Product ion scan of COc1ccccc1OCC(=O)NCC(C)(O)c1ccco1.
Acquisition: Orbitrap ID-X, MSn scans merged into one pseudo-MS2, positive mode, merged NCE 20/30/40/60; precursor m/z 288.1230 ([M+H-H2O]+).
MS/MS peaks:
S [30-100%]: 110.0361 [C6H6O2+], 121.0282 [C7H5O2+], 122.0360 [C7H6O2+], 125.0596 [C7H9O2+], 136.0756 [C8H10NO+]. M [5-30%]: 65.0385 [C5H5+], 91.0541 [C7H7+], 124.0755 [C7H10NO+], 137.0596 [C8H9O2+], 147.0677 [C9H9NO+], 165.0785 [C9H11NO2+], 288.1231 [C16H18NO4+].
